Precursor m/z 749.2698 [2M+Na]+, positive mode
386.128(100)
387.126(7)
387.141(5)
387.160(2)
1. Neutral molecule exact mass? 363.1394
2. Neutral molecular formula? C18H19F2N3O3
3. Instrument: Bruker timsTOF Pro 2
4. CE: 20 eV
5. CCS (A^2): 272.1
